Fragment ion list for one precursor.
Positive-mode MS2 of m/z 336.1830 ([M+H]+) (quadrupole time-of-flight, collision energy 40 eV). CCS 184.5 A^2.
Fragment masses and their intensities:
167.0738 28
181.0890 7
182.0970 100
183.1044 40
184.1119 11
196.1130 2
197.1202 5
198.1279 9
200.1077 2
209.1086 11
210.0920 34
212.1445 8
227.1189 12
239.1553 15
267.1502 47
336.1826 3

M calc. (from [M+H]+): 336.1830 - 1.0073 = 335.1757 Da
Within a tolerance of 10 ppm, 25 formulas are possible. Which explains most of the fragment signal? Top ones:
C16H22FN5O2 -0.1 ppm, 86%
C11H23ClFN9 +2.5 ppm, 86%
C19H21N5O +3.3 ppm, 100%
C11H25N7O3S +5.3 ppm, 100%
Parsimony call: C19H21N5O (+3.3 ppm, RDBE 12) beats C11H25N7O3S, which covers the fragments equally but needs more heteroatom kinds.
Breaking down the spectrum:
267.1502 C17H19N2O+, loss of C2H3N3
239.1553 C16H19N2+, loss of C3H3N3O
227.1189 C14H15N2O+, loss of C5H7N3
210.0920 C14H12NO+, loss of C5H10N4
183.1044 C13H13N+, loss of C6H9N4O
182.0970 C13H12N+, loss of C6H10N4O
167.0738 C12H9N+, loss of C7H13N4O
Which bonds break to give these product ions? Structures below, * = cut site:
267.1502 *CC(C)NC(=O)c1cc(C2CC2)nc2ccc(C)cc12
227.1189 *NC(=O)c1cc(C2CC2)nc2ccc(C)cc12
210.0920 *C(=O)c1cc(C2CC2)nc2ccc(C)cc12
183.1044 *c1cc(C2CC2)nc2ccc(C)cc12
We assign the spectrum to 2-cyclopropyl-6-methyl-N-[1-(1H-1,2,4-triazol-1-yl)propan-2-yl]quinoline-4-carboxamide, formula C19H21N5O, SMILES Cc1ccc2nc(C3CC3)cc(C(=O)NC(C)Cn3cncn3)c2c1.
